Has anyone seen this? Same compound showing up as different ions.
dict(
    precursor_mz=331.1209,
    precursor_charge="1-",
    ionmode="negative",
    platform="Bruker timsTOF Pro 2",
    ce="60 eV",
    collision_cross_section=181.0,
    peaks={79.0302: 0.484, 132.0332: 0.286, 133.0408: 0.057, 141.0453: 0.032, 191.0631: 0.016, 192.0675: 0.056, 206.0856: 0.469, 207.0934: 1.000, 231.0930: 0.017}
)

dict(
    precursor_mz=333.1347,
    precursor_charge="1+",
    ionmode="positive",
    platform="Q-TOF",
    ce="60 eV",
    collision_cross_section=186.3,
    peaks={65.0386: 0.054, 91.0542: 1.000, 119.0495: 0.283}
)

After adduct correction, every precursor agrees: 332.1282 from 331.1209 as [M-H]-; 332.1274 from 333.1347 as [M+H]+.
1. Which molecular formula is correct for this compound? C19H16N4O2
2. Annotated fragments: from the [M+H]+ precursor, 119.0495 C8H7O+, 91.0542 C7H7+
3. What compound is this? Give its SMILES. n1ccc(C(=O)Nc2ccccc2NC(=O)c2ccc(C)cc2)cn1
